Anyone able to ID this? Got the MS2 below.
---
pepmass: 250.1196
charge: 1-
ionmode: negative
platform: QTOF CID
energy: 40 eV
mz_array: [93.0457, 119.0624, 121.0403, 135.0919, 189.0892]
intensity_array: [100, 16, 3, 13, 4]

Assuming [M-H]-, what neutral mass results? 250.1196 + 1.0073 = 251.1269 Da.
A 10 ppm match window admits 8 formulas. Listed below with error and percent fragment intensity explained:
C12H17N3O3 -0.5 ppm, 100%
C12H20ClF2N +6.5 ppm, 85%
C10H22NO4P -7.0 ppm, 94%
C11H22ClNO3 -7.7 ppm, 94%
C10H16F3N3O +9.3 ppm, 97%
We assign C12H17N3O3, which fits the MS/MS peaks best (-0.5 ppm; RDBE = 6).
Subformula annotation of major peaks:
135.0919 C8H11N2-, loss of C4H5NO3
121.0403 C6H5N2O-, loss of C6H11NO2
119.0624 C7H7N2-, loss of C5H9NO3
93.0457 C5H5N2-, loss of C7H11NO3
Likely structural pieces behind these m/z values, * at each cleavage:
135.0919 *c1cccnc1NC(C)C
93.0457 *Nc1ncccc1*
Hence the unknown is CC(C)Nc1ncccc1C(=O)NC(C)C(=O)O, corresponding to C12H17N3O3.
